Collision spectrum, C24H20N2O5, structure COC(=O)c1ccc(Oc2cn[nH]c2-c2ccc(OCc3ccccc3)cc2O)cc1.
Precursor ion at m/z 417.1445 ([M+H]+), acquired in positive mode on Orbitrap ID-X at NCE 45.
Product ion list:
STRONG: 91.0538 [C7H7+]
MEDIUM: 268.0835 [C15H12N2O3+]; 326.0892 [C17H14N2O5+]
WEAK: 175.0498 [C9H7N2O2+]; 312.0738 [C16H12N2O5+]; 270.0756; 147.0549 [C8H7N2O+]
